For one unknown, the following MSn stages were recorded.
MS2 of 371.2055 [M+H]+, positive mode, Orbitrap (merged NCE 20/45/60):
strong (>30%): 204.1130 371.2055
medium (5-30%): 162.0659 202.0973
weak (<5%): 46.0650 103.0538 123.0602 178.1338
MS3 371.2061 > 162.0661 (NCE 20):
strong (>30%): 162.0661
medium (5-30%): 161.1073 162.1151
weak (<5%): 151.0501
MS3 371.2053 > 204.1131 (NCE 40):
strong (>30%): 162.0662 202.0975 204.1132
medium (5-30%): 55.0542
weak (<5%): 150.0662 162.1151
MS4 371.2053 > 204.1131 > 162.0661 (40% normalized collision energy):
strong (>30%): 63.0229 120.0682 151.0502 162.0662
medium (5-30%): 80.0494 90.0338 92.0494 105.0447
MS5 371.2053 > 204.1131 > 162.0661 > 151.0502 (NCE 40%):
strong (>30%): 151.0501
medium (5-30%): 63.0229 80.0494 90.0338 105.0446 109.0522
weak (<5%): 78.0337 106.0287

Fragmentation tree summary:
C18H26F3N4O+ -(C10H18F3N)-> C8H8N3O+
C18H26F3N4O+ -(C7H12F3N)-> C11H14N3O+ -(C3H6)-> C8H8N3O+
Q: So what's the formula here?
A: C18H25F3N4O
Q: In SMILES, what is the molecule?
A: O=C(NCc1ccnc(N2CCCC2)c1)NC1CCC(C(F)(F)F)CC1
